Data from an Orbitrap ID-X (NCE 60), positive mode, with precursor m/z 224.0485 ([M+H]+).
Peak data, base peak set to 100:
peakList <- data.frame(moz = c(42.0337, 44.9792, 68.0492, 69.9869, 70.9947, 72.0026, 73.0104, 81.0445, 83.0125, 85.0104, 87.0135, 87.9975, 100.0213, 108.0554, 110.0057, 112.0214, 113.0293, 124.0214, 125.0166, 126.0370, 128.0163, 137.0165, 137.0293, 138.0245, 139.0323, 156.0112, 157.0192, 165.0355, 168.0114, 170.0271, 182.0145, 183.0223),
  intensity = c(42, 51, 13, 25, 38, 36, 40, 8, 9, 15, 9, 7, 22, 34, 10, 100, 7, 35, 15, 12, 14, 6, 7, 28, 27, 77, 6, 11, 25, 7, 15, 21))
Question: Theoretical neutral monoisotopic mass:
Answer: 223.0415
Question: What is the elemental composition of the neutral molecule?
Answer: C9H9N3O2S
Question: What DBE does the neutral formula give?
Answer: 7
Question: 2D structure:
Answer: Cn1cc(-c2nc(C)c(C(=O)O)s2)cn1
